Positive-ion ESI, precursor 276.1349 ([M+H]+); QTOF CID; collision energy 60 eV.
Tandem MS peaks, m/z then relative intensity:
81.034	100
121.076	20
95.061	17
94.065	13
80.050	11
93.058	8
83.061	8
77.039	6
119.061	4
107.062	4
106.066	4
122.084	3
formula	C14H17N3O3
smiles	Cn1cc(C2OCCC2C(=O)NCc2ccoc2)cn1
